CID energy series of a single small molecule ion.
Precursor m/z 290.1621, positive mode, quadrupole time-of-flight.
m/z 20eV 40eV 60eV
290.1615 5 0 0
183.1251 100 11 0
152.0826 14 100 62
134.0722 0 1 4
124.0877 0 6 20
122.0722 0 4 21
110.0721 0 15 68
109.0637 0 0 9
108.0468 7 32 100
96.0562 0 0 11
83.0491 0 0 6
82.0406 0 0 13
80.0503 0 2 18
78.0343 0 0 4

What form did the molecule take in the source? [M+H]+. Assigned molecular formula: C14H19N5O2. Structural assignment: Cc1c[nH]cc1C(=O)N(C)CC1OCCC1c1ncn[nH]1.
